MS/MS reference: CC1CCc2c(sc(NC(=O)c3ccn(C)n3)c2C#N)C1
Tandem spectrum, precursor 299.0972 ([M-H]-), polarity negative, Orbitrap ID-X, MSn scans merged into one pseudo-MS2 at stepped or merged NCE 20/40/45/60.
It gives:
**Large (above 30% of base peak)** 299.097 [C15H15N4OS-] / 257.050 [C12H9N4OS-] / 190.057 [C10H10N2S-]
**Medium (5-30%)** 174.997 [C8H3N2OS-] / 148.010 [C7H4N2S-] / 109.041 [C5H5N2O-] / 81.045 [C4H5N2-] / 69.988
**Small (below 5%)** 176.005 [C8H4N2OS-] / 119.979 [C5N2S-] / 54.034
